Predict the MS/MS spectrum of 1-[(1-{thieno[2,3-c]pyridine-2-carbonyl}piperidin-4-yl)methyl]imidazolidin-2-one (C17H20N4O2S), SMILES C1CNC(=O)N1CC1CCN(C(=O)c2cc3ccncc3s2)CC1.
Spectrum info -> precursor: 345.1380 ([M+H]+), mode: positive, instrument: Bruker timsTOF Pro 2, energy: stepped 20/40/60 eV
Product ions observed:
BIG PEAKS (above 30% of base peak): 136.022 [C7H6NS+] 162.001 [C8H4NOS+] 345.138 [C17H21N4O2S+]
MID-SIZE PEAKS (5-30%): 96.081 [C6H10N+] 99.056 [C4H7N2O+] 134.006 [C7H4NS+] 135.014 [C7H5NS+]
SMALL PEAKS (below 5%): 109.011 138.018
CCS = 184.0
